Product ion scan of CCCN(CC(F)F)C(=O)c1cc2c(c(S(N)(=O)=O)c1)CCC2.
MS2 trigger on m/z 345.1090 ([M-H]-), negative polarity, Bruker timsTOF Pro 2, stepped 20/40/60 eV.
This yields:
**S (above 30% of base peak)** 325.104 [C15H18FN2O3S-]; 345.110 [C15H19F2N2O3S-]
**M (5-30%)** 197.073; 198.080; 241.135; 305.098 [C15H17N2O3S-]
**W (below 5%)** 77.966 [NO2S-]; 79.981 [H2NO2S-]; 195.036; 213.116; 222.023 [C10H8NO3S-]; 239.119
Collision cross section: 180.0
